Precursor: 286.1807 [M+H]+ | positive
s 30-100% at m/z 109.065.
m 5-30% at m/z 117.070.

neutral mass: 285.1729
candidate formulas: C10H25ClFN5O (+0.9 ppm), C18H23NO2 (+1.9 ppm), C8H21F2N7O2 (+3.3 ppm), C8H24FN7OS (-4.5 ppm); 13 CHNOPSFCl formulas within 10 ppm
formula: C18H23NO2
precursor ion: C18H24NO2+
rdbe: 8
smiles: CCc1ccc(CN(CCO)C2CCc3ccccc32)o1
instrument: Bruker timsTOF Pro 2
collision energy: 20 eV
ccs: 168.2
